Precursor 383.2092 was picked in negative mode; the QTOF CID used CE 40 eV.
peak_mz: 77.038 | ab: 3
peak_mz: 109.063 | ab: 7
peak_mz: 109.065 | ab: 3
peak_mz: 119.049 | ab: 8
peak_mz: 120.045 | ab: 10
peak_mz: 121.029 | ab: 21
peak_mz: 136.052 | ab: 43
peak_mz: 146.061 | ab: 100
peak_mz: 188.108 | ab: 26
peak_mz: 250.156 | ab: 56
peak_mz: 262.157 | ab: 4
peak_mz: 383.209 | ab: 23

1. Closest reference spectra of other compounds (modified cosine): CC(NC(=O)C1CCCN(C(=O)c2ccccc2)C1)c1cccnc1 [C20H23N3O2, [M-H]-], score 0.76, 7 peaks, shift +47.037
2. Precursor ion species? [M-H]-
3. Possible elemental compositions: C21H28N4O3 (+0.9 ppm), C18H35ClF2N2S (-3.3 ppm), C19H33N2O4P (-3.4 ppm), C20H33ClN2O3 (-3.9 ppm); 57 CHNOPSFCl formulas within 10 ppm
4. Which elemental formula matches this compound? C21H28N4O3
5. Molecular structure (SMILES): COCCn1nc(C)c(NC(=O)C2CCCN(C(=O)c3ccccc3)C2)c1C
